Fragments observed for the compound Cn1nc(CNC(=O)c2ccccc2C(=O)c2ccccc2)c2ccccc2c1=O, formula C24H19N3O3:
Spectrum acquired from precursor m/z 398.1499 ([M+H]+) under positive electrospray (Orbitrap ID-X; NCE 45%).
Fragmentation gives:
<m_z>380.1391 209.0595 208.0755 173.0708 155.0600 153.0695 146.0597 145.0757 145.0520 132.0442</m_z>
<intensity>0.026 1.000 0.048 0.905 0.095 0.022 0.104 0.043 0.026 0.134</intensity>
<label>"C24H18N3O2+" "C14H9O2+" "C14H10NO+" "C10H9N2O+" "C10H7N2+" "C12H9+" "C9H8NO+" "C9H9N2+" "C9H7NO+" "C8H6NO+"</label>
